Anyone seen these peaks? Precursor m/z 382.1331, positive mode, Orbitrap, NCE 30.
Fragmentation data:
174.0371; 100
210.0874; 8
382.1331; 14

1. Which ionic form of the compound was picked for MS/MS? [M+H]+
2. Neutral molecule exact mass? 381.1259
3. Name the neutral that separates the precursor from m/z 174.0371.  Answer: C9H12N4O2
4. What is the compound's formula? C19H19N5O2S
5. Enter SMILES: O=C(NCc1csc(-c2ccccc2)n1)c1ccc(N2CCOCC2)nn1
